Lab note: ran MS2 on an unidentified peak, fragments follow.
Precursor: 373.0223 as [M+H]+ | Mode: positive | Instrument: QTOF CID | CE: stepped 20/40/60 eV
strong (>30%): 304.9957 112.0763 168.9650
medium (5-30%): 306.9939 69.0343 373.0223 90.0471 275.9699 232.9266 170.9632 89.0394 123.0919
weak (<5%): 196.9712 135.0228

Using [M+H]+, the arithmetic 373.0223 - 1.0073 gives 372.0150 Da for M.
Allowing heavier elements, C14H17BrN2O3S fits at +1.9 ppm (RDBE 7).
Proposed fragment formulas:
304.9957 C10H14BrN2O2S+, loss of C4H4O
168.9650 C7H6Br+, loss of C7H12N2O3S
112.0763 C6H10NO+, loss of C8H8BrNO2S
90.0471 C7H6+, loss of C7H12BrN2O3S
69.0343 C4H5O+, loss of C10H13BrN2O2S
Bond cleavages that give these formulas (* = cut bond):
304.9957 *N1CCN(S(=O)(=O)c2ccc(Br)cc2C)C1
168.9650 *c1ccc(Br)cc1C
90.0471 *c1ccc(*)c(C)c1
69.0343 *C(=O)C1CC1
Taken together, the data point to 1-(4-bromo-2-methylbenzenesulfonyl)-3-cyclopropanecarbonylimidazolidine (C14H17BrN2O3S; C1N(C(=O)C2CC2)CCN1S(=O)(=O)c1ccc(Br)cc1C).
